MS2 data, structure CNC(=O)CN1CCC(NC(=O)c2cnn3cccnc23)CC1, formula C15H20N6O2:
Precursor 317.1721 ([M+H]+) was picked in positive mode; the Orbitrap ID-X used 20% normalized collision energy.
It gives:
major [above 30% of base peak]	155.1178, 317.1720
moderate [5-30%]	96.0807, 101.0709, 146.0350, 164.0455, 215.0929, 229.1086, 258.1350
minor [below 5%]	113.1072, 153.1024, 198.1237
